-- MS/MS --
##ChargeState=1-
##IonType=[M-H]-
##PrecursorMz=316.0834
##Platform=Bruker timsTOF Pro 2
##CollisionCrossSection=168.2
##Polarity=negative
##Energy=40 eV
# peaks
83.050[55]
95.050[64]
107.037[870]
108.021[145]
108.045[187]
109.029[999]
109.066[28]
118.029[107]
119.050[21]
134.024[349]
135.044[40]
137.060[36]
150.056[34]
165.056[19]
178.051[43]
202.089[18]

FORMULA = C16H15NO6
SMILES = c1ccc2c(c1)OC(C(=O)NCc1cc(C)c(C(=O)O)o1)CO2
